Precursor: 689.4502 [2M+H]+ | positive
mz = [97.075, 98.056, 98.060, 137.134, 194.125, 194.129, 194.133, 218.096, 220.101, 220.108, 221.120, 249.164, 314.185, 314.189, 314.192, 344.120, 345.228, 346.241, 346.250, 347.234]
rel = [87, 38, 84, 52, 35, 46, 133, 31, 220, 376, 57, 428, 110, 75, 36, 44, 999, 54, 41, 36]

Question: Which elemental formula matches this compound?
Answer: C19H28N4O2
Question: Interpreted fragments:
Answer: 345.228 C19H29N4O2+; 314.185 C18H24N3O2+; 220.108 C11H14N3O2+
Question: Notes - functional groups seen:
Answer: amide; lactam; pyrazole
Question: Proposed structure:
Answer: Cc1c(C2C(C(=O)NCCC3=CCCCC3)CC(=O)N2C)cnn1C
Question: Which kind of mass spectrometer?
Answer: Bruker timsTOF Pro 2
Question: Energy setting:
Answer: 40 eV
Question: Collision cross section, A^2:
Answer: 267.4
